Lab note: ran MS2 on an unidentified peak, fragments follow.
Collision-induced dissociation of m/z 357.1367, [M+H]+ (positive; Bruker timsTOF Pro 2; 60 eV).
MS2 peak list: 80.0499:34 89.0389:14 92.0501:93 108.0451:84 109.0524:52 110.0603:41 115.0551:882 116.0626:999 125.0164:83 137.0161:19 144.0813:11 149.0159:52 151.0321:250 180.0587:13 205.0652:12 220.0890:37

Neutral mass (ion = [M+H]+): 357.1367 - 1.0073 = 356.1294 Da.
Of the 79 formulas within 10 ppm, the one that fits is C20H21ClN2O2 (+0.8 ppm, RDBE 11).
The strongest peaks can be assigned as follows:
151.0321 C9H8Cl+, loss of C11H14N2O2
149.0159 C9H6Cl+, loss of C11H16N2O2
125.0164 C7H6Cl+, loss of C13H16N2O2; chlorobenzyl
116.0626 C9H8+, loss of C11H14ClN2O2
115.0551 C9H7+, loss of C11H15ClN2O2
108.0451 C6H6NO+, loss of C14H16ClNO
92.0501 C6H6N+, loss of C14H16ClNO2
Candidate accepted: O=C(N1CCC(OCc2ccncc2)C1)C1(c2ccc(Cl)cc2)CC1, C20H21ClN2O2.
